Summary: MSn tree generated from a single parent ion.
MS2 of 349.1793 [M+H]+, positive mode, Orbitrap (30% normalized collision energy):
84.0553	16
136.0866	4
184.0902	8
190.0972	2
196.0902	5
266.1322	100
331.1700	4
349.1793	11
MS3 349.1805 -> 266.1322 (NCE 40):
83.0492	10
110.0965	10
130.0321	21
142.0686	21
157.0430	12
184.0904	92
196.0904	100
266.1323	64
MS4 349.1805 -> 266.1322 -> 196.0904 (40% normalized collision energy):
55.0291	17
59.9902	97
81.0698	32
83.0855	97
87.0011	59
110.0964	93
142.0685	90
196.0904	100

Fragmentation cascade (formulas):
C16H25N6OS+ -(C3H5N3)-> C13H20N3OS+ -(C4H6O)-> C9H14N3S+
{"formula": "C16H24N6OS", "smiles": "Cn1ncnc1C1(O)CCN(c2nc(C3CCCCC3)ns2)CC1"}
